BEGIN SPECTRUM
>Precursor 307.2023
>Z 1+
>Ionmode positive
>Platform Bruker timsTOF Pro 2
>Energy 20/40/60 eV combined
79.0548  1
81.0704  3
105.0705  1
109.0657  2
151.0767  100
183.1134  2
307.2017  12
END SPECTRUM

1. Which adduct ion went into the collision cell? [M+H]+
2. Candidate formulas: C17H26N2O3 (+2.2 ppm), C15H28F2N2S (+2.9 ppm), C17H26F4 (-6.7 ppm); 14 CHNOPSFCl formulas within 10 ppm
3. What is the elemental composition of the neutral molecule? C17H26N2O3
4. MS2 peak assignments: 151.0767 C9H11O2+
5. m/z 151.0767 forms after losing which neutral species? C8H16N2O
6. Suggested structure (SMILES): CC(=O)N1CCC(CNC(=O)c2cc(C(C)C)oc2C)CC1
7. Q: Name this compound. N-[(1-acetylpiperidin-4-yl)methyl]-2-methyl-5-(propan-2-yl)furan-3-carboxamide
